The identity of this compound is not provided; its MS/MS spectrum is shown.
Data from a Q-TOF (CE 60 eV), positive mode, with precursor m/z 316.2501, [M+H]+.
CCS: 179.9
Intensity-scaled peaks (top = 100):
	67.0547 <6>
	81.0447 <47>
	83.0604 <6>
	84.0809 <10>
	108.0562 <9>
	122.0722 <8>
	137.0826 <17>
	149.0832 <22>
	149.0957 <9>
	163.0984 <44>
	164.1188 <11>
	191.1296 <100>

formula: C18H29N5
smiles: C1CCC2(C1)CCC2NCC1CCCN1c1cc(NC)ncn1
name: N-methyl-6-{2-[({spiro[3.4]octan-1-yl}amino)methyl]pyrrolidin-1-yl}pyrimidin-4-amine
